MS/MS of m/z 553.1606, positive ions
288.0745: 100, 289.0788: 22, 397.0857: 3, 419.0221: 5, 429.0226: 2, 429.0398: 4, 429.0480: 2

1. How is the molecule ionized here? [2M+Na]+
2. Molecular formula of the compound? C12H12FN3O3
3. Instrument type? Bruker timsTOF Pro 2
4. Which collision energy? 20 eV
5. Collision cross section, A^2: 214.6
